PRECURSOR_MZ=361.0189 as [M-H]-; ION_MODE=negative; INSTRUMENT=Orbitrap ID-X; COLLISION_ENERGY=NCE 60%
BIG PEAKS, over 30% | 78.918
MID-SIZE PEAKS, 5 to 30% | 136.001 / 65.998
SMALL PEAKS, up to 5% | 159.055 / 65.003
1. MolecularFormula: C16H15BrN2O3
2. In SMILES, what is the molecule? O=C(Nc1cccc(N2CCCCC2=O)c1)c1ccc(Br)o1
